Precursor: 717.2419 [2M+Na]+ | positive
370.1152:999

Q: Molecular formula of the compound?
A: C15H17F4N3O2
Q: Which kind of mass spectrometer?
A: Bruker timsTOF Pro 2
Q: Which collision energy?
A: 40 eV
Q: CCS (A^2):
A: 247.6
